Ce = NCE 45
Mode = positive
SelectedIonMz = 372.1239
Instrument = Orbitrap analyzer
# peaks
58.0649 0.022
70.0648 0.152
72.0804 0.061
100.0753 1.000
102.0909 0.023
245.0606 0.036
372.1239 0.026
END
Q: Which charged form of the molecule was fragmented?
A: [M+H]+
Q: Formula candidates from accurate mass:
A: C17H23Cl2N3O2 (-0.3 ppm), C23H17NO4 (+2.3 ppm), C12H25N3O6S2 (-5.0 ppm); 52 CHNOPSFCl formulas within 5 ppm
Q: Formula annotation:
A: C17H23Cl2N3O2
Q: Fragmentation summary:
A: 245.0606 C11H15Cl2N2+, 100.0753 C5H10NO+, 72.0804 C4H10N+, 70.0648 C4H8N+
Q: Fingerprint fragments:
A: 100.0753 = methylene-morpholinium
Q: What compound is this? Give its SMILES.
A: CN1CCOC(C(=O)N2CCCN(c3ccc(Cl)c(Cl)c3)CC2)C1
